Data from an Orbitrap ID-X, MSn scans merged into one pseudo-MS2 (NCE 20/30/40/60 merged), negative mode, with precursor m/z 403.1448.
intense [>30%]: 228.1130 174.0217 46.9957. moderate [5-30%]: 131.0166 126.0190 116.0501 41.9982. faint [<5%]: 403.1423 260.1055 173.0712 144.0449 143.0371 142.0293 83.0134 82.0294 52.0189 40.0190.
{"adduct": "[M-H]-", "candidate_formulas": "C19H24N4O4S (+0.6 ppm), C17H26F2N4OS2 (+1.2 ppm), C18H22FN6O2P (-1.3 ppm), C17H26FN2O6P (+2.0 ppm); 73 CHNOPSFCl formulas within 5 ppm", "formula": "C19H24N4O4S", "precursor_ion": "C19H23N4O4S-", "fragments": "131.0166 C5H7O2S-; 126.0190 C5H4NO3-; 116.0501 C8H6N-; 83.0134 C4H3O2-; 46.9957 CH3S-; 41.9982 CNO-; 40.0190 C2H2N-", "diagnostic_ions": "41.9982 = cyanate", "groups": "carboxylic acid, amide, urea, thioether, benzene ring, indole, piperazine", "smiles": "CSCCC(NC(=O)N1CCN(C(=O)c2c[nH]c3ccccc23)CC1)C(=O)O"}
